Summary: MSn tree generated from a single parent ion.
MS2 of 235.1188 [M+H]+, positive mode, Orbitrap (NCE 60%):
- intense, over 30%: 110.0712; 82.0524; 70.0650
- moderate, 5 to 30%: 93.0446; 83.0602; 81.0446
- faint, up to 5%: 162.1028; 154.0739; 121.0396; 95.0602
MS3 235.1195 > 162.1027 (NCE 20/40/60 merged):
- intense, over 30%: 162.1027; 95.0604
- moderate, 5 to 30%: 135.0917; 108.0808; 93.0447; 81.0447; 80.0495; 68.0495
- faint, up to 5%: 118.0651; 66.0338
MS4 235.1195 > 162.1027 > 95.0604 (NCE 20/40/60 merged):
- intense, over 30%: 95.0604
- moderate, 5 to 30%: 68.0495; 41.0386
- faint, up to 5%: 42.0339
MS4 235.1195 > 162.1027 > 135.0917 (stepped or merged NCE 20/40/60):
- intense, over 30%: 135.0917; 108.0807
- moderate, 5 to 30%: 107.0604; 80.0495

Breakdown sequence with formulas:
C11H15N4O2+ -(C2H3NO2)-> C9H12N3+ -(C4H5N)-> C5H7N2+
C11H15N4O2+ -(C2H3NO2)-> C9H12N3+ -(CHN)-> C8H11N2+
Formula	C11H14N4O2
Class	Amino acids, peptides, and analogues
Smiles	O=C1NC(Cc2cnc[nH]2)C(=O)N2CCCC12
Name	Cyclo(his-pro)
